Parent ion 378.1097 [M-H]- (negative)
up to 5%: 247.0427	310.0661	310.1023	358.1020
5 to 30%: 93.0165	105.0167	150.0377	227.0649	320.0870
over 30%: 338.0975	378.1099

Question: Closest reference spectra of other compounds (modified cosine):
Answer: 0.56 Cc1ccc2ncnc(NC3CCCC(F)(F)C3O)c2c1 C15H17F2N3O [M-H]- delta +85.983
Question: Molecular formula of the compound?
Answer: C18H19F2N3O2S
Question: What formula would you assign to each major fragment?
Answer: 338.0975 C18H16N3O2S-, 227.0649 C13H11N2S-, 150.0377 C5H6F2NO2-, 105.0167 C4H3F2O-, 93.0165 C3H3F2O-
Question: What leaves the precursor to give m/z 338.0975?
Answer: F2H2
Question: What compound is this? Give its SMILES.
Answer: Cc1nn(Cc2ccccc2)c2sc(C(=O)NCCC(O)C(F)F)cc12
Question: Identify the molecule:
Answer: 1-benzyl-N-(4,4-difluoro-3-hydroxybutyl)-3-methyl-1H-thieno[2,3-c]pyrazole-5-carboxamide
Question: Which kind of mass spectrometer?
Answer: Bruker timsTOF Pro 2
Question: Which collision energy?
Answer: 20 eV
Question: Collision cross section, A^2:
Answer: 195.5
